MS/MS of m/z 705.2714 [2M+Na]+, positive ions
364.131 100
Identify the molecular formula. C15H23N3O4S. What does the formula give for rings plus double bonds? 6. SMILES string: CCN1C(C)CN(S(=O)(=O)c2ccc(C(=O)OC)nc2)CC1C. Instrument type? Bruker timsTOF Pro 2. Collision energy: stepped 20/40/60 eV. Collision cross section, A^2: 267.3.
